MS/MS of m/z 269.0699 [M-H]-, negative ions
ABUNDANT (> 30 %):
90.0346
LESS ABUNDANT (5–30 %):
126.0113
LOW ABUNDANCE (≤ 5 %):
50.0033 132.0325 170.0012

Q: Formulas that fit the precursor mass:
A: C12H15ClN2O3 (+0.2 ppm), C9H18O7S (-0.5 ppm), C8H16F2N4S2 (-4.7 ppm); 15 CHNOPSFCl formulas within 5 ppm
Q: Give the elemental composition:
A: C12H15ClN2O3
Q: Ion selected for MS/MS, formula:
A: C12H14ClN2O3-
Q: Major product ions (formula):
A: 170.0012 C7H5ClNO2-; 126.0113 C6H5ClN-; 90.0346 C6H4N-
Q: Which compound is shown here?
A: 3-[(tert-butylcarbamoyl)amino]-4-chlorobenzoic acid
Q: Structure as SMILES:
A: CC(C)(C)NC(=O)Nc1cc(C(=O)O)ccc1Cl
Q: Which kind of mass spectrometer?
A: Orbitrap ID-X
Q: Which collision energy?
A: NCE 60%
